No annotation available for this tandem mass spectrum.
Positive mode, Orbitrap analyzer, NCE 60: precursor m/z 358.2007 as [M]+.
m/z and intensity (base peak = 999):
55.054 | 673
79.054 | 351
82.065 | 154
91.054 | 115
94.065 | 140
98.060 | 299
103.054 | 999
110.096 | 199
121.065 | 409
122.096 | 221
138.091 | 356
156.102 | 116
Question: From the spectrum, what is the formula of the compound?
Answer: C21H28NO4+
Question: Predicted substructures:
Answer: ester; alcohol; quaternary ammonium; benzene ring; piperidine; morpholine; pyrrolidine
Question: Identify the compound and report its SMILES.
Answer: C[N+]1(CC2CC2)C2CC(OC(=O)C(CO)c3ccccc3)CC1C1OC12
Question: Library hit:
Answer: cimetropium
